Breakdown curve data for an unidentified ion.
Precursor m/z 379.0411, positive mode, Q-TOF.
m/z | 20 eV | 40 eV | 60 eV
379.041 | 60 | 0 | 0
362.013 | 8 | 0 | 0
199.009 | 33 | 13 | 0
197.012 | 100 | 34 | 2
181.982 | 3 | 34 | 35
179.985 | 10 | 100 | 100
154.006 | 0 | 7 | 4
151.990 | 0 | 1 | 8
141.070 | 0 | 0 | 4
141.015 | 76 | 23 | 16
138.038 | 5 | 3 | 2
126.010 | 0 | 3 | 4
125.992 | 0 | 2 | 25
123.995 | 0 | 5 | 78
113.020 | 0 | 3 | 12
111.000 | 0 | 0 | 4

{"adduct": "[M+H]+", "formula": "C16H9ClF2N4O3", "smiles": "NC(=O)c1ccc(NC(=O)c2noc(-c3cc(F)ccc3F)n2)cc1Cl"}
